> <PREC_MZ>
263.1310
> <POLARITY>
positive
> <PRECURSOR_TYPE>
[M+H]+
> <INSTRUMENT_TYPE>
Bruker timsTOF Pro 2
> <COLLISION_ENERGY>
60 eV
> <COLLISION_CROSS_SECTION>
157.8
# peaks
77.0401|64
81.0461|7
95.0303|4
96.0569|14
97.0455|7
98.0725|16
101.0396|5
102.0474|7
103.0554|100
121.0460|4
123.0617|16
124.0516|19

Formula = C13H15FN4O
Smiles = Cc1cc(NC(=O)NCCc2ccc(F)cc2)[nH]n1
Name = 1-[2-(4-fluorophenyl)ethyl]-3-(3-methyl-1H-pyrazol-5-yl)urea
